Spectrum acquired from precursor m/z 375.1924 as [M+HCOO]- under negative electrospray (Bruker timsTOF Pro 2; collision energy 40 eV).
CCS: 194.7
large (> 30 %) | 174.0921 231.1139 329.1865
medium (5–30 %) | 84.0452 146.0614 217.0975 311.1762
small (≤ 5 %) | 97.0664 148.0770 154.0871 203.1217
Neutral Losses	CH2O2 (formic acid from the adduct) to 329.1865
Formula	C19H26N2O3
Smiles	O=C(NCC1(O)CCCCC1)c1cccc(CN2CCCC2=O)c1
